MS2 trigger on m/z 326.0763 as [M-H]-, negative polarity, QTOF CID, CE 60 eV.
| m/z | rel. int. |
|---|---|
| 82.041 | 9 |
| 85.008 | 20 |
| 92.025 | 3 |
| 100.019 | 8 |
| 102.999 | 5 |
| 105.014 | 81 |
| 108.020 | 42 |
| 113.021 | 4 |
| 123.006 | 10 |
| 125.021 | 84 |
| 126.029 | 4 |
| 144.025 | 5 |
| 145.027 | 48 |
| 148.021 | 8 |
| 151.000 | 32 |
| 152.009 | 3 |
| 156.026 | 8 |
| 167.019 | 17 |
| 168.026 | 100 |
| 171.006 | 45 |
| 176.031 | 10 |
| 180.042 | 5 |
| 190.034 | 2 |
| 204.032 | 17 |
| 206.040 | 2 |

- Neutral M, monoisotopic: 327.0831
- Deduce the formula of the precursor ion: C14H11F3N3O3-
- What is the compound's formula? C14H12F3N3O3
- How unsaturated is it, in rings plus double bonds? 9
- Which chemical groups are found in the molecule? ester; amide; benzene ring; pyrazole; aryl fluoride
- Resolved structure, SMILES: O=C(Cc1cc(F)c(F)cc1F)Nc1cc(C(=O)OCC)n[nH]1
